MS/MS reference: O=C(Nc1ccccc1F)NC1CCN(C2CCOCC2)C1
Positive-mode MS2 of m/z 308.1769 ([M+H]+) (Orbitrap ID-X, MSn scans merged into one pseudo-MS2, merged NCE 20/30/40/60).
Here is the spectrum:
mz,intensity,formula
171.149,999,C9H19N2O+
308.177,705,C16H23FN3O2+
70.065,190,C4H8N+
110.096,163,C7H12N+
154.122,137,C9H16NO+
55.054,133,C4H7+
67.054,130,C5H7+
82.065,107,C5H8N+
57.070,82,C4H9+
43.018,76,C2H3O+
87.091,65,C4H11N2+
84.081,64,C5H10N+
